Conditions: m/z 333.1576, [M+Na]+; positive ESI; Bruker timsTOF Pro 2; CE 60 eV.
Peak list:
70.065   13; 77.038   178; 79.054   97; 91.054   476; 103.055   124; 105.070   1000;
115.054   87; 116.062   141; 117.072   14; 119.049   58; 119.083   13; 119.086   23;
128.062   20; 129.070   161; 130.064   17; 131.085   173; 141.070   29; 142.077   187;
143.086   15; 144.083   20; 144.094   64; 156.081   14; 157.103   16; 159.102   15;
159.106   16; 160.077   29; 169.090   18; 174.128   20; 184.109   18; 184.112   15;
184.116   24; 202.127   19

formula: C19H22N2O2
name: 1-(5-cyclopropyl-1,2-oxazole-3-carbonyl)-2-(4-methylphenyl)piperidine
smiles: Cc1ccc(C2CCCCN2C(=O)c2cc(C3CC3)on2)cc1
